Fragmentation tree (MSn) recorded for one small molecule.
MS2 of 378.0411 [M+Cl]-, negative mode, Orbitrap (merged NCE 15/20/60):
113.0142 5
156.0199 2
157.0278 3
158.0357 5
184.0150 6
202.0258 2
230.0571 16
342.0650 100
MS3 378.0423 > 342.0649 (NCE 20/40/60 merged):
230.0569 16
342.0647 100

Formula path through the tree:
C17H14Cl2N3O3- -(ClH)-> C17H13ClN3O3-
1. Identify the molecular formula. C17H14ClN3O3
2. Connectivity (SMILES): CCOC(=O)c1cnn2ccc(NC(=O)c3ccccc3Cl)cc12
